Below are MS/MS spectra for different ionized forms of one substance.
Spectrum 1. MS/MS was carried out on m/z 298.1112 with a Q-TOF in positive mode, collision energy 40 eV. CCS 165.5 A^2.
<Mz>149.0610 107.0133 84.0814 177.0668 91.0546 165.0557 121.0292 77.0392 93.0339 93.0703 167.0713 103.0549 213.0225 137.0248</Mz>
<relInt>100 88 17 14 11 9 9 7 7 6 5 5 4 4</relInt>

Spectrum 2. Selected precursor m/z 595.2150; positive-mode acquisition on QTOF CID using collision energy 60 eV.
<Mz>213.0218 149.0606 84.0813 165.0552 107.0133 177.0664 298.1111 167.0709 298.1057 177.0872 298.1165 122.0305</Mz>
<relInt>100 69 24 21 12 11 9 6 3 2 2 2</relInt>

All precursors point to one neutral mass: 297.1039 from 298.1112 as [M+H]+, 297.1039 from 595.2150 as [2M+H]+.
1. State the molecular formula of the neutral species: C14H19NO4S
2. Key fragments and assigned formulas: from the [M+H]+ precursor, 149.0610 C9H9O2+, 121.0292 C7H5O2+, 107.0133 C6H3O2+, 91.0546 C7H7+, 84.0814 C5H10N+
3. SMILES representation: C1CCN(S(=O)(=O)c2ccc3c(c2)OCCCO3)CC1
